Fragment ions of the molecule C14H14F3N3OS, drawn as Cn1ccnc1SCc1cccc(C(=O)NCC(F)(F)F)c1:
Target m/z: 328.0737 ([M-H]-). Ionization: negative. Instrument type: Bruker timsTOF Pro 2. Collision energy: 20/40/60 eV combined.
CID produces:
> 30 % at m/z 215.057 [C10H8F3NO-] / 328.074 [C14H13F3N3OS-].
5–30 % at m/z 68.996 [CF3-] / 103.995 [C3F2NO-] / 175.044 [C10H6FNO-] / 195.050 [C10H7F2NO-] / 288.061 [C14H11FN3OS-] / 308.068 [C14H12F2N3OS-].
≤ 5 % at m/z 76.000 [C2F2N-] / 113.018 [C4H5N2S-] / 124.002 [C3HF3NO-] / 174.036 [C10H5FNO-] / 246.020 [C10H7F3NOS-].
CCS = 168.0
